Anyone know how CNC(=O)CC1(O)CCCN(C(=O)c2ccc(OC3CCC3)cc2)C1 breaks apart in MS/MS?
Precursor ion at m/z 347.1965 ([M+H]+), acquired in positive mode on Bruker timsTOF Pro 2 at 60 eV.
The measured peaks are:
strong (>30%): 121.0288 [C7H5O2+]
medium (5-30%): 93.0337 [C6H5O+] 96.0810 [C6H10N+]
weak (<5%): 65.0385 [C5H5+]
CCS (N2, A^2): 188.8
